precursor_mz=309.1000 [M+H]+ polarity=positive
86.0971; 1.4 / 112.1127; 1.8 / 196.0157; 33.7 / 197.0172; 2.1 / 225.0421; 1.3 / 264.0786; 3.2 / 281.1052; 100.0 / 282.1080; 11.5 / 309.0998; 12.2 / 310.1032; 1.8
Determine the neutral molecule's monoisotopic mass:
308.0919
Q: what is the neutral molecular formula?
C11H15F3N4OS
Identify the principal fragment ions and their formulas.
281.1052 C10H16F3N4S+; 264.0786 C10H13F3N3S+; 196.0157 C5H5F3N3S+
Neutral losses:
CO (carbon monoxide) to 281.1052; CH3NO (formamide (or NH3 + CO)) to 264.0786
Enter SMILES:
CC(C)CC1C(=O)NCCN1c1nc(C(F)(F)F)ns1
Which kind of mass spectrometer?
Bruker timsTOF Pro 2
Energy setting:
20 eV
CCS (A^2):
164.4
